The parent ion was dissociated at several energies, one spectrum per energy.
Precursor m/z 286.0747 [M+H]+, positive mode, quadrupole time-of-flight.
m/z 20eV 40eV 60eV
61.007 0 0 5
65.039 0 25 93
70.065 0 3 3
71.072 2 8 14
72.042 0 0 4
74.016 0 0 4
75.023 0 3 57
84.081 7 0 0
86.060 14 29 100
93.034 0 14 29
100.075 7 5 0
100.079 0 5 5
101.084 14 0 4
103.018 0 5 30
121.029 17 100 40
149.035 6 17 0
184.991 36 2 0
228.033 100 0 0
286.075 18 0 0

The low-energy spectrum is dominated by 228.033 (C9H10NO4S+), the high-energy spectrum by 86.060 (C4H8NO+).
1. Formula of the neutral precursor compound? C12H15NO5S
2. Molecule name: 4-[(3-methylmorpholin-4-yl)sulfonyl]benzoic acid
3. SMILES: CC1COCCN1S(=O)(=O)c1ccc(C(=O)O)cc1
